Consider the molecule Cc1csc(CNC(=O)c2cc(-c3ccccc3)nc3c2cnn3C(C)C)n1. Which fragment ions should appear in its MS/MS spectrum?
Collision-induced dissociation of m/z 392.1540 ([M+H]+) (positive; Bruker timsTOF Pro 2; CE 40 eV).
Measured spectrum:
112.0221,36(C5H6NS+) 194.0722,11(C12H8N3+) 196.0879,8(C12H10N3+) 236.1193,100(C15H14N3+) 251.0934,7(C14H11N4O+) 264.1139,21(C16H14N3O+) 350.1068,7(C18H16N5OS+)
CCS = 207.0
